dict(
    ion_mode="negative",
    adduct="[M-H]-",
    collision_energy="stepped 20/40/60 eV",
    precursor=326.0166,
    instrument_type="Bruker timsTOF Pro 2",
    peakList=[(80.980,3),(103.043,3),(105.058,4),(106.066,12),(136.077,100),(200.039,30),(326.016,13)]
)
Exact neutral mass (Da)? 327.0235. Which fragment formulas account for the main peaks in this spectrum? 200.039 C8H10NO3S-; 136.077 C8H10NO-; 106.066 C7H8N-; 105.058 C7H7N-; 80.980 C4HS-. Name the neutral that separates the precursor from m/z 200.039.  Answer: C5H2O2S. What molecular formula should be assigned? C13H13NO5S2. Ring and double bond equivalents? 8. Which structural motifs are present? carboxylic acid; methoxy; aniline nitrogen; sulfonamide; benzene ring; thiophene. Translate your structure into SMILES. COCc1cccc(NS(=O)(=O)c2cc(C(=O)O)cs2)c1.
